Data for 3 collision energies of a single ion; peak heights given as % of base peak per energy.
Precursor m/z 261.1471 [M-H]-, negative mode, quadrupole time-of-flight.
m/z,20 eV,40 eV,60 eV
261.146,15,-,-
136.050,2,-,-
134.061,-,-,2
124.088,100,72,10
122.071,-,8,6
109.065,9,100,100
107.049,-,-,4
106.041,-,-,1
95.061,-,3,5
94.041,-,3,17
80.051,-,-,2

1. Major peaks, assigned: 124.088 C6H10N3-, 94.041 C4H4N3-
2. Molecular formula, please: C12H18N6O
3. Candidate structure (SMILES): CCc1cc(NC(=O)NCc2c[nH]nc2C)n(C)n1
